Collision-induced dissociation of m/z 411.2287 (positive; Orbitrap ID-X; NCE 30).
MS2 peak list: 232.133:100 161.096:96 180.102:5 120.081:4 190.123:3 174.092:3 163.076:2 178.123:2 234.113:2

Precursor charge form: [M+H]+. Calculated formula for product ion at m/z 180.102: C10H14NO2+. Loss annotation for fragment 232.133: C10H13NO2. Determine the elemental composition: C24H30N2O4. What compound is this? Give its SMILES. COC(=O)C(Cc1ccccc1)NC(=O)CCNC(=O)c1ccc(C(C)(C)C)cc1.
